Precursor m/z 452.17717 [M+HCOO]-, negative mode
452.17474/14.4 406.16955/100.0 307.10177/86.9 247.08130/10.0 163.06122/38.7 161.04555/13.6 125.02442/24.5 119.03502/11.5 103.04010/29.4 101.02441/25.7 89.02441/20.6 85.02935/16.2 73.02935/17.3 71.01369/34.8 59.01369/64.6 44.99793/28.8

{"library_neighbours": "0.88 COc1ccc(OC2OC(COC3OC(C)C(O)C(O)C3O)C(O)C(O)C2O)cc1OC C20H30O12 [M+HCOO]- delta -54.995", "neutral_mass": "407.1791", "formula": "C17H29NO10", "precursor_ion": "C18H30NO12-", "class": "Organooxygen compounds / Carbohydrates and carbohydrate conjugates", "smiles": "CC(C)C(C#N)OC1OC(COC2OC(C)C(O)C(O)C2O)C(O)C(O)C1O", "instrument": "Orbitrap ID-X, MSn scans merged into one pseudo-MS2", "collision_energy": "NCE 15/20/40/60 merged"}
